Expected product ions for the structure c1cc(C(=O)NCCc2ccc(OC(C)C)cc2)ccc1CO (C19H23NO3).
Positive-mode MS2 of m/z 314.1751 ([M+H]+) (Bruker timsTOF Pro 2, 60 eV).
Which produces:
High: m/z 89.0394	77.0397	103.0546	121.0658	91.0551	135.0460
Mid: m/z 107.0500	93.0704	79.0546
